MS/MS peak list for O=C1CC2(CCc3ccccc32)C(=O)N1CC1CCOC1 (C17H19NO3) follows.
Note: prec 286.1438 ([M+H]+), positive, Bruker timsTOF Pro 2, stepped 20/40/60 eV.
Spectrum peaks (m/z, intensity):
{[83.049,11][C5H7O+] [84.081,10][C5H10N+] [91.055,17][C7H7+] [110.061,9][C6H8NO+] [115.055,9][C9H7+] [127.054,13][C10H7+] [128.063,41][C10H8+] [129.070,67][C10H9+] [131.086,50][C10H11+] [157.065,18][C11H9O+] [186.092,11][C12H12NO+] [202.087,10][C12H12NO2+] [258.149,29][C16H20NO2+] [286.144,100][C17H20NO3+]}
CCS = 165.2
